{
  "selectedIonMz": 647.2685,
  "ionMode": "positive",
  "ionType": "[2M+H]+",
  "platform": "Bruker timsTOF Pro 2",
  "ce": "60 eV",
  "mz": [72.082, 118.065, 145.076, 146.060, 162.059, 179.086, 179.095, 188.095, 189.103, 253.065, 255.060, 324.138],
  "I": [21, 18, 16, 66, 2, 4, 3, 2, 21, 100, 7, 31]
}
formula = C15H21N3O3S
precursor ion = C30H43N6O6S2+
smiles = C1CCCN1S(=O)(=O)CCNC(=O)C1CC1c1cccnc1
name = rac-(1R,2R)-2-(pyridin-3-yl)-N-[2-(pyrrolidine-1-sulfonyl)ethyl]cyclopropane-1-carboxamide
